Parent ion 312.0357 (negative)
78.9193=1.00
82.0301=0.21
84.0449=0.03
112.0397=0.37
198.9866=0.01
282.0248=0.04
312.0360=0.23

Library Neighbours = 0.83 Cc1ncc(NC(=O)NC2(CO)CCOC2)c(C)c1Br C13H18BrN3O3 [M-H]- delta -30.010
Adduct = [M-H]-
Neutral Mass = 313.0426
Formula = C12H16BrN3O2
Diagnostic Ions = 78.9193 = bromide
Smiles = C=CC(CO)NC(=O)c1nc(C(C)C)ncc1Br
Instrument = Bruker timsTOF Pro 2
Collision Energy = 20 eV
Ccs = 165.1
